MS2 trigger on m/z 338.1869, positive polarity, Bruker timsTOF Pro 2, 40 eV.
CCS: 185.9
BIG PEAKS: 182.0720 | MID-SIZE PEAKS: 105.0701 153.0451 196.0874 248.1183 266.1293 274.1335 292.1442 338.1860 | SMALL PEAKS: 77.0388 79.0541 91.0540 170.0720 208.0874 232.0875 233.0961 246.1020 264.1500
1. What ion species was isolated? [M+H]+
2. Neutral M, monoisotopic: 337.1790
3. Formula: C20H23N3O2
4. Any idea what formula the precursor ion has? C20H24N3O2+
5. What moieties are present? alcohol; nitrile; benzene ring; pyridine; piperidine
6. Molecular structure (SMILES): CCOC1CC(O)C12CCN(c1cc(C#N)c3ccccc3n1)CC2
